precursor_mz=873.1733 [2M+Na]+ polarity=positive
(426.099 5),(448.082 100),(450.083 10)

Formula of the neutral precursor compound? C22H19NO6S
MS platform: Bruker timsTOF Pro 2
Energy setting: 40 eV
CCS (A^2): 266.4
